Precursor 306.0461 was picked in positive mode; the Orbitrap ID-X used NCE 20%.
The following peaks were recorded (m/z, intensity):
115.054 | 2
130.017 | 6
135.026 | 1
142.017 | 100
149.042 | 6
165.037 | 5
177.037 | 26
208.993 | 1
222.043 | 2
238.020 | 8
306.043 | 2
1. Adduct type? [M+H]+
2. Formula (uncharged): C14H12ClN3OS
3. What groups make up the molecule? furan, thiophene, pyrimidine, aryl chloride
4. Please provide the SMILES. n1cc(Cl)cnc1NCC(c1ccsc1)c1ccco1
